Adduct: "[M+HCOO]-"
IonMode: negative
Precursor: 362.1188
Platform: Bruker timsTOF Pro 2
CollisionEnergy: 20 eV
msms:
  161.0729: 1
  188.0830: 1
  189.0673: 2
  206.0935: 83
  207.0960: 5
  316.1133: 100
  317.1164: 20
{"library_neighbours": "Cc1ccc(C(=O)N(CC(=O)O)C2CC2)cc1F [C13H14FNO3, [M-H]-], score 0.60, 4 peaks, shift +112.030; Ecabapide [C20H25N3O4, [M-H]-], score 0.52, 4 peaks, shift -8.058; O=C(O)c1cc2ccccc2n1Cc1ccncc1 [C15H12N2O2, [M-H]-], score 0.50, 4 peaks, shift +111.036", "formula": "C16H19N3O2S", "precursor_ion": "C17H20N3O4S-", "fragments": "316.1133 C16H18N3O2S-, 206.0935 C10H12N3O2-", "smiles": "CC(Nc1cccc(C(N)=O)c1)C(=O)NCCc1cccs1"}
